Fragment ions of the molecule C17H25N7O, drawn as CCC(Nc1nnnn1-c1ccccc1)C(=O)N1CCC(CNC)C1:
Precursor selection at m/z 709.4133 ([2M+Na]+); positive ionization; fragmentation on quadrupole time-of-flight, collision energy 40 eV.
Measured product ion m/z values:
strong (>30%): 192.111 [C8H15N3NaO+] 216.148 323.184
medium (5-30%): 323.195 167.023
